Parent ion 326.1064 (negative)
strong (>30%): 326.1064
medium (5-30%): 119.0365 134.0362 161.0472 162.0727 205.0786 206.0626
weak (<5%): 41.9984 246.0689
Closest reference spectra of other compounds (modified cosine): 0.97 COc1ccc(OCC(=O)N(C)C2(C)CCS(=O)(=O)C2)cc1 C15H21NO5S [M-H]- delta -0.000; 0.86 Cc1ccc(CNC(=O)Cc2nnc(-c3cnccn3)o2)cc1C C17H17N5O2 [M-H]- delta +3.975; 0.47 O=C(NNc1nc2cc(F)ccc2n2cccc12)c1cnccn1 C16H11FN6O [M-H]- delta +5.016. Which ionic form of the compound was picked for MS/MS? [M-H]-. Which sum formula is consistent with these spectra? C16H14FN5O2. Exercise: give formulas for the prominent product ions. 162.0727 C10H9FN-; 161.0472 C7H5N4O-; 134.0362 C6H4N3O-. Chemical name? N-[1-(4-FLUOROPHENYL)ETHYL]-2-[5-(PYRAZIN-2-YL)-1,3,4-OXADIAZOL-2-YL]ACETAMIDE. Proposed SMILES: c1cncc(-c2nnc(CC(=O)NC(C)c3ccc(F)cc3)o2)n1. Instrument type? Orbitrap ID-X. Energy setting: 20% (normalized).
